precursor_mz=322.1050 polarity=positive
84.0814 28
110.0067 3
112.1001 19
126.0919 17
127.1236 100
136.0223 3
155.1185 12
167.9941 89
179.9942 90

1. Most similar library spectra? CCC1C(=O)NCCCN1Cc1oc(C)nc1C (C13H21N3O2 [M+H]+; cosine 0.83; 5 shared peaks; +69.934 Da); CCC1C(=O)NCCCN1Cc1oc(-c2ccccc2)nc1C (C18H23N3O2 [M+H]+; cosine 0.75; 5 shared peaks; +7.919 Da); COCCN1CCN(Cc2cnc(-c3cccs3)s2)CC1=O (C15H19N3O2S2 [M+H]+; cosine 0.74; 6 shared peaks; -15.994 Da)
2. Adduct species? [M+H]+
3. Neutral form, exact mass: 321.0970
4. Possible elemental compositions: C15H19N3OS2 (+2.4 ppm), C13H16N5O3P (-4.2 ppm), C10H19F4N3S2 (+6.4 ppm), C11H17ClFN5O3 (-8.3 ppm); 63 CHNOPSFCl formulas within 10 ppm
5. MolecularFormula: C15H19N3OS2
6. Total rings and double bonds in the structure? 8
7. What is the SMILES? CN1CCN(Cc2cnc(-c3cccs3)s2)C(C)(C)C1=O
8. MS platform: Bruker timsTOF Pro 2
9. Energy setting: 40 eV
10. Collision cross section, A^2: 177.5
